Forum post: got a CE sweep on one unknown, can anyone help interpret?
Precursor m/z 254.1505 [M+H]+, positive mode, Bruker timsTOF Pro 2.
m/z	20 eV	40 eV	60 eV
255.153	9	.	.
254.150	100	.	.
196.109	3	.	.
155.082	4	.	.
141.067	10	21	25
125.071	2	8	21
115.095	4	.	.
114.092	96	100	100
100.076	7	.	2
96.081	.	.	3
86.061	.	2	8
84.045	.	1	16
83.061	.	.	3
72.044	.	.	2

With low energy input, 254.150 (C12H20N3O3+) is the prominent product ion; with high energy input, 114.092 (C6H12NO+) is.
Question: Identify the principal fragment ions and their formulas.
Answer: 141.067 C6H9N2O2+; 125.071 C6H9N2O+; 114.092 C6H12NO+; 84.045 C4H6NO+
Question: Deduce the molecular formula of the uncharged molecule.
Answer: C12H19N3O3
Question: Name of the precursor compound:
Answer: 1,3-dimethyl-6-{[(3R)-3-methylmorpholin-4-yl]methyl}-1,2,3,4-tetrahydropyrimidine-2,4-dione
Question: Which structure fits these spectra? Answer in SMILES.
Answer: CC1COCCN1Cc1cc(=O)n(C)c(=O)n1C
